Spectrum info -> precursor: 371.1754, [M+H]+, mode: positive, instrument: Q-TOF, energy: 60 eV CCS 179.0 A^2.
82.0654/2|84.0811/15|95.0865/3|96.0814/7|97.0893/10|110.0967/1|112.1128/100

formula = C16H26N4O4S
fragments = 112.1128 C7H14N+, 97.0893 C6H11N+, 84.0811 C5H10N+
groups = amide; secondary amine; sulfonamide; piperidine; piperazine
smiles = CC1(C)CCCNC1C(=O)N1CCN(S(=O)(=O)Cc2ccon2)CC1
